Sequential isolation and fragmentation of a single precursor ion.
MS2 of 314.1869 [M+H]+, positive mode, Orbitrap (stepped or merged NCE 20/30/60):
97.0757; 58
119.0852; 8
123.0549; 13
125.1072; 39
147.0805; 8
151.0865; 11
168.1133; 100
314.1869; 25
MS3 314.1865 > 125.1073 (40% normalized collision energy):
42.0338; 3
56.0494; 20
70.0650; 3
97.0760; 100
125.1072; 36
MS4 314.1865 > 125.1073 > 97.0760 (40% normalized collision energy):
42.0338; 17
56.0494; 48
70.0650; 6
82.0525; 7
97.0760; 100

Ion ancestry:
C18H24N3O2+ -(C11H11NO2)-> C7H13N2+ -(C2H4)-> C5H9N2+
formula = C18H23N3O2
smiles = c1cc(C)c(C)c2c1C(NC(=O)c1c(C)nn(CC)c1C)CO2
